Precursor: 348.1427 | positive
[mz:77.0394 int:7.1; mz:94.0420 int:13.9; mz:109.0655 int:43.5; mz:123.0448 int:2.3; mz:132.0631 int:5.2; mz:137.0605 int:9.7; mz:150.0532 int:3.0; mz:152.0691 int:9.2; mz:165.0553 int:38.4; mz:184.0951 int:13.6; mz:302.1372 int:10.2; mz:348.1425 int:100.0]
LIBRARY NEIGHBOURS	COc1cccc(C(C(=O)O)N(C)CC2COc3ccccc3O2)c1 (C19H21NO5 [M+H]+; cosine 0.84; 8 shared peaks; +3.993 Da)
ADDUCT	[M+H]+
FORMULA	C16H20F3NO4
FRAGMENTS	302.1372 C15H19F3NO2+, 184.0951 C7H13F3NO+, 152.0691 C6H9F3N+, 150.0532 C6H7F3N+, 132.0631 C6H8F2N+
NEUTRAL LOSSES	CH2O2 (formic acid (or H2O + CO)) to 302.1372
SMILES	COc1cccc(C(C(=O)O)N2CCC(OC)(C(F)(F)F)CC2)c1
NAME	2-[4-methoxy-4-(trifluoromethyl)piperidin-1-yl]-2-(3-methoxyphenyl)acetic acid
INSTRUMENT	Bruker timsTOF Pro 2
COLLISION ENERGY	20/40/60 eV combined
CCS	176.1
